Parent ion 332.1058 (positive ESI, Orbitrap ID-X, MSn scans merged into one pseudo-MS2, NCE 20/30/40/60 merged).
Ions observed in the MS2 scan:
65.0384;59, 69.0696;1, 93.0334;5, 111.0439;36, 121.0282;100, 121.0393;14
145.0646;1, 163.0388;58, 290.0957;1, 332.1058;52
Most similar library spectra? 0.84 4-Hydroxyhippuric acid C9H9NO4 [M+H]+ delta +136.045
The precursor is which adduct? [M+H]+
Formulas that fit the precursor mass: C13H21ClF3NOS (+0.2 ppm), C14H19F2N3S2 (-1.0 ppm), C16H17N3O3S (-1.6 ppm), C11H17F4N3O2S (+2.3 ppm), C10H23Cl2N5OS (-4.6 ppm); 34 CHNOPSFCl formulas within 5 ppm
Empirical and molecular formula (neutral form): C16H17N3O3S
Calculated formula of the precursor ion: C16H18N3O3S+
What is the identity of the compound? 3-[(5-cyclopentyl-1,3,4-thiadiazol-2-yl)carbamoyl]phenyl acetate
Write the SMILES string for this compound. CC(=O)Oc1cccc(C(=O)Nc2nnc(C3CCCC3)s2)c1
